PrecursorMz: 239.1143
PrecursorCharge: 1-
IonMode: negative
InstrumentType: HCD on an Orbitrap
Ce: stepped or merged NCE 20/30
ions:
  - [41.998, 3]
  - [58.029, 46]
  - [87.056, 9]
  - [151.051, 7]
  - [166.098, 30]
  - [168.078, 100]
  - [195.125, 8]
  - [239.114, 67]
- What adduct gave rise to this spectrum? [M-H]-
- What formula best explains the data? C10H16N4O3
- Give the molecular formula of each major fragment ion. 195.125 C9H15N4O-, 168.078 C7H10N3O2-, 166.098 C8H12N3O-, 151.051 C7H7N2O2-, 87.056 C3H7N2O-, 58.029 C2H4NO-, 41.998 CNO-
- Assigned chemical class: Peptidomimetics / Hybrid peptides
- Biosynthetic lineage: Amino acids and Peptides > Small peptides > Dipeptides
- Which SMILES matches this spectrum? Cn1cncc1CC(NC(=O)CCN)C(=O)O
- Name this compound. Anserine
- Which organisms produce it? Pyropia yezoensis, Caenorhabditis elegans
